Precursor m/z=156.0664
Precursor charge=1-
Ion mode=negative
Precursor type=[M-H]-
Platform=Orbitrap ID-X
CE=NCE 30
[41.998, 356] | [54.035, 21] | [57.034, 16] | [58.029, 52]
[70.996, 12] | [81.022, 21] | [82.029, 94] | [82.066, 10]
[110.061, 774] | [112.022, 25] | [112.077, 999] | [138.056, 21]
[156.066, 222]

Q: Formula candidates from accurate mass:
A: C7H11NO3 (-1.4 ppm)
Q: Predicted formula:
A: C7H11NO3
Q: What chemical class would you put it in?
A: Pyrrolidines
Q: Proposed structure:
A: O=C(O)CCC1CCC(=O)N1
